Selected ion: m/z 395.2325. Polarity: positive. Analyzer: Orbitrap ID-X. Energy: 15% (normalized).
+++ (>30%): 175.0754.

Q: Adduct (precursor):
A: [M+H]+
Q: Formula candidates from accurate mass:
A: C24H30N2O3 (-1.1 ppm), C17H27FN8O2 (+2.8 ppm), C17H35FN4OS2 (+4.0 ppm), C18H35ClN2O5 (+4.5 ppm); 26 CHNOPSFCl formulas within 5 ppm
Q: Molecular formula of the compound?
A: C24H30N2O3
Q: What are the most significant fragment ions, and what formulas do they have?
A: 175.0754 C11H11O2+
Q: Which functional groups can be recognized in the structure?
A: amide, benzene ring
Q: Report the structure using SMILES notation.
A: c1(C(=O)NN(C(=O)c2cc(C)cc(C)c2)C(C)(C)C)ccc2c(c1C)CCCO2
Q: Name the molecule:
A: chromafenozide
